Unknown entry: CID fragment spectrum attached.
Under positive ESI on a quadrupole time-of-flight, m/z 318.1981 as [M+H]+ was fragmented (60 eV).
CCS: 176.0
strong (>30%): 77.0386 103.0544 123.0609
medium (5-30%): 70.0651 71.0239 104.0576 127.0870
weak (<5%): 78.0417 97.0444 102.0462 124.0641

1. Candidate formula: C18H24FN3O
2. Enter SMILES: CC(c1ccccc1F)N(Cc1nnc(C(C)(C)C)o1)C1CC1
